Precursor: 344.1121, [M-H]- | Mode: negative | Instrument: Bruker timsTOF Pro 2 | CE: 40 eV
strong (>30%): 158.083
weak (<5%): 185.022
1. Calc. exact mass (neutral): 345.1188
2. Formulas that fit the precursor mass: C16H18F3NO4 (+1.7 ppm), C13H23Cl2F2N3O (+2.2 ppm), C13H26Cl2FN3S (-4.3 ppm), C13H22F3NO4S (-8.1 ppm), C15H20FNO7 (-8.7 ppm); 67 CHNOPSFCl formulas within 10 ppm
3. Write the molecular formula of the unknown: C16H18F3NO4
4. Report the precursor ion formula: C16H17F3NO4-
5. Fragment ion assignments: 185.022 C9H4F3O-; 158.083 C7H12NO3-
6. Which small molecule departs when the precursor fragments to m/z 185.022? C7H13NO3
7. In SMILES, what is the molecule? O=C(O)CN(C(=O)Cc1ccccc1C(F)(F)F)C1CCOCC1
